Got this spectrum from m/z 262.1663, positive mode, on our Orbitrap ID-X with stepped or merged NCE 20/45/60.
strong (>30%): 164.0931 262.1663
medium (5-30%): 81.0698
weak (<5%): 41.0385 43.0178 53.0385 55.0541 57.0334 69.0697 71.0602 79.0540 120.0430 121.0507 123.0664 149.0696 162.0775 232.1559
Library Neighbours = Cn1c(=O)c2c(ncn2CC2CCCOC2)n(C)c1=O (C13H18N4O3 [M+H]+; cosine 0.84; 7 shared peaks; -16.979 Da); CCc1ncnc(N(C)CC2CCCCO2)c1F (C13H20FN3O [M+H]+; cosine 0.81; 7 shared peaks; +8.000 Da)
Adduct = [M+H]+
Neutral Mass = 261.1590
Formula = C13H19N5O
Smiles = CN(C)c1ncnc2c1ncn2CC1CCCOC1
